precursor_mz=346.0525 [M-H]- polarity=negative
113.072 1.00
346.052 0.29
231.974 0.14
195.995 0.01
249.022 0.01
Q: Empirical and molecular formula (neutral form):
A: C14H16Cl2FN3O2
Q: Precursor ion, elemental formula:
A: C14H15Cl2FN3O2-
Q: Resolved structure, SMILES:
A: CC(NC(=O)N1CCC(C(N)=O)C1)c1cc(F)c(Cl)cc1Cl
Q: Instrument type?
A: Bruker timsTOF Pro 2
Q: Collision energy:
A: 20 eV
Q: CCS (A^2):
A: 176.2
